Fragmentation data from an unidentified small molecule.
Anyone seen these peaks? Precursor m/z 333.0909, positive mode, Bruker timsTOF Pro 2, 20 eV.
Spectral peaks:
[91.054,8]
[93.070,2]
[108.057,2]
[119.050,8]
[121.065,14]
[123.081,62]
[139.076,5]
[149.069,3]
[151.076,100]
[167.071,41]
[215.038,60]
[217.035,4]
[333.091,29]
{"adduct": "[M+H]+", "formula": "C16H16N2O4S", "smiles": "COc1cc(S(=O)(=O)n2cnc3ccccc32)c(OC)cc1C", "name": "1-(2,5-dimethoxy-4-methylbenzenesulfonyl)-1H-1,3-benzodiazole"}
